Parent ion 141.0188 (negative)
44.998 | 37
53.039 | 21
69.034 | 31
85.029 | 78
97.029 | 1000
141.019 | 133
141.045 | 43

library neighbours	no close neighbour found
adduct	[M-H]-
formula	C6H6O4
np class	Fatty acids; Fatty Acids and Conjugates
groups	carboxylic acid
name	trans,trans-Muconic acid
smiles	O=C(O)C=CC=CC(=O)O
main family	Nocardiaceae
instrument	Orbitrap ID-X, MSn scans merged into one pseudo-MS2
collision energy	stepped or merged NCE 15/20/40/60
